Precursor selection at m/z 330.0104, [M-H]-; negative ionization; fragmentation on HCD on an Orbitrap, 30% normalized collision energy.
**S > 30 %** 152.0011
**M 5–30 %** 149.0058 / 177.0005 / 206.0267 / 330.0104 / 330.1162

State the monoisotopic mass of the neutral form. 331.0182. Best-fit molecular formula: C15H10ClN3O2S. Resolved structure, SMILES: n1c(SCC(=O)c2ccccc2)nc2ccc(Cl)cn2c1=O.
